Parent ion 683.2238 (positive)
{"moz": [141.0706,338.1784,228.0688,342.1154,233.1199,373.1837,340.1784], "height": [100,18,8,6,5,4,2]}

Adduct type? [2M+H]+
What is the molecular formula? C19H19NO3S
Q: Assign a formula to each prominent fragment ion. 342.1154 C19H20NO3S+, 141.0706 C11H9+
Deduced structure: O=S(=O)(CCO)c1ccc(NCc2ccc3ccccc3c2)cc1
Instrument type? Bruker timsTOF Pro 2
Energy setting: 20/40/60 eV combined
Collision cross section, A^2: 261.9
